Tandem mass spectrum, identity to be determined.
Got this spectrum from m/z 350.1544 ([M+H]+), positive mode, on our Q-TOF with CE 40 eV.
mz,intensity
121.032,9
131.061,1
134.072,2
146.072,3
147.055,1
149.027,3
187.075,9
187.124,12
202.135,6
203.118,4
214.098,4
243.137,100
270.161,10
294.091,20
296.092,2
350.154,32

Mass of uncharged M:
349.1460
Formula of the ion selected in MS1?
C17H24N3O3S+
What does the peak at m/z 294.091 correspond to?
C13H16N3O3S+
Product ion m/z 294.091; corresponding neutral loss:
C4H8
Deduce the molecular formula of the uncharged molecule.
C17H23N3O3S
Identified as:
1-{4-[5-(3-methanesulfonylpropyl)-1,2,4-oxadiazol-3-yl]phenyl}piperidine
Give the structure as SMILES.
CS(=O)(=O)CCCc1nc(-c2ccc(N3CCCCC3)cc2)no1
